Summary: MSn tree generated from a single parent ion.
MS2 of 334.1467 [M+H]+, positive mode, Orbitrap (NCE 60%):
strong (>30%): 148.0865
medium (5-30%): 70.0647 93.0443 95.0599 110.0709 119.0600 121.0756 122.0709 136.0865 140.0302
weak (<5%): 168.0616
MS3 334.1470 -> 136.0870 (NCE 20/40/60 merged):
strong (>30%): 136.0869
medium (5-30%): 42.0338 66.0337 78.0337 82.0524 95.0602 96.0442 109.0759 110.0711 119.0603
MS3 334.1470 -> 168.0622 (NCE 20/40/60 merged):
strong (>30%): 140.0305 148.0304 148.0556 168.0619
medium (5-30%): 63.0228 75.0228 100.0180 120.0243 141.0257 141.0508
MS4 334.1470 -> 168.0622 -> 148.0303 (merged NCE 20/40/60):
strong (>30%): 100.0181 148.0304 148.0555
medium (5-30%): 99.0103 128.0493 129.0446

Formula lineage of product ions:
C16H18F2N5O+ -(C9H8F2N2O)-> C7H10N3+
Q: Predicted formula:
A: C16H17F2N5O
Q: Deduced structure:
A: c1(N2CC(N(C)C(=O)Nc3c(F)cccc3F)C2)ccc(C)nn1
